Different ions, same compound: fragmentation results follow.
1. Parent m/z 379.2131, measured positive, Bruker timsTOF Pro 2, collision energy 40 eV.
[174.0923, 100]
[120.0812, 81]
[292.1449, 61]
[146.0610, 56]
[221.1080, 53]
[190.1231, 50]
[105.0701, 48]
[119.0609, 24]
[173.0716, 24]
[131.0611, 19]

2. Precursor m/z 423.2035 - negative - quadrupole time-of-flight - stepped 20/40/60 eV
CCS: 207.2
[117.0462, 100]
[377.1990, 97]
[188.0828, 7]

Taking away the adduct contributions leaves 378.2058 from 379.2131 as [M+H]+; 378.2053 from 423.2035 as [M+HCOO]-.
Question: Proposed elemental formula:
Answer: C22H26N4O2
Question: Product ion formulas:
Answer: from the [M+H]+ precursor, 292.1449 C18H18N3O+; 190.1231 C12H16NO+; 174.0923 C11H12NO+; 146.0610 C9H8NO+; 120.0812 C8H10N+
Question: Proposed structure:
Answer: O=C(CCn1cnc2ccccc21)NCc1ccccc1CN1CCOCC1
